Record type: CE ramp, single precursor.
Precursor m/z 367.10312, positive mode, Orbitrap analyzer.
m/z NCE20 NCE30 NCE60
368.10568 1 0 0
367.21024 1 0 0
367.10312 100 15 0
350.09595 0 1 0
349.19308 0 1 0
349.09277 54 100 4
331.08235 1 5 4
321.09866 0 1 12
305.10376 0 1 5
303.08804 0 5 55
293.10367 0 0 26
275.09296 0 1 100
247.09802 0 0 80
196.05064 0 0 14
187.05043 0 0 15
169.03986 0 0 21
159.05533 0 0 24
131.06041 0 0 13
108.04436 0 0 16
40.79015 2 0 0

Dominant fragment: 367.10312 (C18H15N4O5+) at low energy, 275.09296 (C16H11N4O+) at high energy.
- What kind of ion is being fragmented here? [M+H]+
- Neutral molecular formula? C18H14N4O5
- Which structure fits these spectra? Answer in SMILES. O=C(O)c1cccc(Nc2nccc(Nc3ccc(O)c(C(=O)O)c3)n2)c1
- Title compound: 5-))2-(3-Carboxyanilino)pyrimidin-4-yl(amino(-2-hydroxybenzoic acid
